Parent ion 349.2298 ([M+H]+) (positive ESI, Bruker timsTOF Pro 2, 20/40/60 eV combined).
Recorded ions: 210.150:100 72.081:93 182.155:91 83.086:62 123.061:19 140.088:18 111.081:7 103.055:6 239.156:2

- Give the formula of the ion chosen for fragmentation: C20H30FN2O2+
- Which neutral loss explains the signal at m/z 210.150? C8H10FN
- Diagnostic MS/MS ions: 72.081 = valine immonium
- Candidate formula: C20H29FN2O2
- Can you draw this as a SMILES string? CC(C)C(NC(=O)C1CCCCC1)C(=O)NCCc1cccc(F)c1
